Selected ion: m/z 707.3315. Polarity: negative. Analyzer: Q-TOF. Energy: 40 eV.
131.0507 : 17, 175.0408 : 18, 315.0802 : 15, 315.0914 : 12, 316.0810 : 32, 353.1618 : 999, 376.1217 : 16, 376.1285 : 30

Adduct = [2M-H]-
Formula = C19H22N4O3
Name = N,3-dimethyl-N-{[(2S,3S)-3-(3-methyl-1H-1,2,4-triazol-5-yl)oxolan-2-yl]methyl}-1-benzofuran-2-carboxamide
Smiles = Cc1n[nH]c(C2CCOC2CN(C)C(=O)c2oc3ccccc3c2C)n1
